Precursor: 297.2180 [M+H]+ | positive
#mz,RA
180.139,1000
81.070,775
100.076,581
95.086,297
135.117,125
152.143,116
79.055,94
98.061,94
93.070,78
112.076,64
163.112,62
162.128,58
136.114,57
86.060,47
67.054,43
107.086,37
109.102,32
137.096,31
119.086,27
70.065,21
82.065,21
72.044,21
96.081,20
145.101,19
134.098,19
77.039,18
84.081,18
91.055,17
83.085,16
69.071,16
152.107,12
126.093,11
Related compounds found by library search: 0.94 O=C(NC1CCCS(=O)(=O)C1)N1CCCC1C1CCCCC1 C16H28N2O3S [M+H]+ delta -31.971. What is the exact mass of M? 296.2100. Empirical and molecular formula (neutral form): C16H28N2O3. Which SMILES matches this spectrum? O=C(NCC1COCCO1)N1CCCC1C1CCCCC1. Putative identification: 2-cyclohexyl-N-[(1,4-dioxan-2-yl)methyl]pyrrolidine-1-carboxamide. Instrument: Bruker timsTOF Pro 2. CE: 40 eV. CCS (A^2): 173.5.
